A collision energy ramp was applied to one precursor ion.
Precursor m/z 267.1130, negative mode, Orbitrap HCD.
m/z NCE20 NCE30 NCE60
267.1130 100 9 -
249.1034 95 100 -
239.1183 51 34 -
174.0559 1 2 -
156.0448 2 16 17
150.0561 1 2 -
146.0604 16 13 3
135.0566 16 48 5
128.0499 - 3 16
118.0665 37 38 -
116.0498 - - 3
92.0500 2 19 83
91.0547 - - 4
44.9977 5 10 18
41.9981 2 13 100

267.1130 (C16H15N2O2-) rules the low-energy spectrum, and 41.9981 (CNO-) rules the high-energy one.
Adduct: [M-H]-
Fragments: 249.1034 C16H13N2O-; 239.1183 C15H15N2O-; 156.0448 C10H6NO-; 146.0604 C9H8NO-; 135.0566 C7H7N2O-; 128.0499 C9H6N-; 118.0665 C8H8N-; 92.0500 C6H6N-
Formula: C16H16N2O2
Smiles: Cc1ccc(C(=O)NC2c3ccccc3CC2O)cn1
